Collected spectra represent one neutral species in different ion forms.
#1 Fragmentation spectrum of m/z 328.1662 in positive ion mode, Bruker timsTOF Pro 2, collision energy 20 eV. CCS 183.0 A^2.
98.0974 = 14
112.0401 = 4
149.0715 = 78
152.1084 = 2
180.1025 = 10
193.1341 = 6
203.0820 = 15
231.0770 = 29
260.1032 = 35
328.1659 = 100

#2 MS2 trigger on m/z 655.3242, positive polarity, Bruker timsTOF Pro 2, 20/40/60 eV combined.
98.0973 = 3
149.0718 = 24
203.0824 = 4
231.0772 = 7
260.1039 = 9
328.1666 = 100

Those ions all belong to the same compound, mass 327.1589 from 328.1662 as [M+H]+, 327.1585 from 655.3242 as [2M+H]+.
{"formula": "C18H21N3O3", "fragments": "from the [M+H]+ precursor, 260.1032 C13H14N3O3+, 231.0770 C12H11N2O3+, 203.0820 C11H11N2O2+, 149.0715 C8H9N2O+, 98.0974 C6H12N+", "smiles": "CN(C(=O)C1CC(=O)N(C2CCCC2)C1)c1nc2ccccc2o1"}
